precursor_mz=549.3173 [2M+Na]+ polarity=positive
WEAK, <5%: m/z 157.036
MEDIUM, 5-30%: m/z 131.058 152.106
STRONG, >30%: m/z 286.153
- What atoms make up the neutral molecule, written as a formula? C14H21N3O2
- Major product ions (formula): 286.153 C14H21N3NaO2+, 152.106 C9H14NO+, 131.058 C6H8N2Na+
- Suggested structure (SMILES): C1CCCCC1(O)CNC(=O)NCc1ccccn1
- Instrument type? Bruker timsTOF Pro 2
- Collision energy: stepped 20/40/60 eV
- Collision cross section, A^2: 233.9
